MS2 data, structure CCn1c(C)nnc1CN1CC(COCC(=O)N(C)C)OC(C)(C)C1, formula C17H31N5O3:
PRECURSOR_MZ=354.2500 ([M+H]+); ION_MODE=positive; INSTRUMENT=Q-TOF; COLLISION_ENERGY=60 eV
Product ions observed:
+++ (30-100%): 140.1079 [C8H14NO+] | ++ (5-30%): 82.0659 [C5H8N+]; 84.0815 [C5H10N+]; 86.0606 [C4H8NO+]; 96.0817 [C6H10N+]; 98.0971 [C6H12N+] | + (0-5%): 110.0969 [C7H12N+]; 122.0978 [C8H12N+]
CCS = 186.0
